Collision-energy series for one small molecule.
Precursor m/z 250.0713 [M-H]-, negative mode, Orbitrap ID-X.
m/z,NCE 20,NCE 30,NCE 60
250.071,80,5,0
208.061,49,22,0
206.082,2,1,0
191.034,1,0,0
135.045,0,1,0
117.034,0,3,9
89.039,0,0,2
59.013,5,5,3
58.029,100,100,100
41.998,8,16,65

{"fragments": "208.061 C10H10NO4-, 58.029 C2H4NO-, 41.998 CNO-", "formula": "C12H13NO5", "smiles": "CC(=O)NC(CC(=O)O)c1ccc2c(c1)OCO2"}
